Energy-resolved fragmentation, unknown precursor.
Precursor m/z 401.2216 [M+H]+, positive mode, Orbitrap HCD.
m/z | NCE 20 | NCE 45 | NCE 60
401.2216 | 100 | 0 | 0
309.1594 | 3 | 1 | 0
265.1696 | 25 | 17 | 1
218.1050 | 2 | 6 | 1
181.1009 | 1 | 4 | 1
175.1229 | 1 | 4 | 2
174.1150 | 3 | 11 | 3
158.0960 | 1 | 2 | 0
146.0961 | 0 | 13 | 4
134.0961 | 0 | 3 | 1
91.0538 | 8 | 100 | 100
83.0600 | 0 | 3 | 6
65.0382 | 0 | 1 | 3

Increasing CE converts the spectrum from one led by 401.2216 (C26H29N2O2+) to one led by 91.0538 (C7H7+).
- Give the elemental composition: C26H28N2O2
- SMILES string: c1cccc(CN2CCN(Cc3ccccc3)C(C(=O)OCc3ccccc3)C2)c1
- Give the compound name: Benzyl (R)-1,4-dibenzylpiperazine-2-carboxylate
